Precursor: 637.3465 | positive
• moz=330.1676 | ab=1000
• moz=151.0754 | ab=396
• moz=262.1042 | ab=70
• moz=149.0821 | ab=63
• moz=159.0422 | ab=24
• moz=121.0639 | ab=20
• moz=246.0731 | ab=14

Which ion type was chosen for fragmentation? [2M+Na]+. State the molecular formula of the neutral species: C17H25NO4. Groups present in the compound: amide; methoxy; benzene ring. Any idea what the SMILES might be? COCC(=O)N(Cc1ccc(OC)cc1OC)C(C)C1CC1. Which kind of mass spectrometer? Bruker timsTOF Pro 2. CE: 60 eV. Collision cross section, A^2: 269.8.
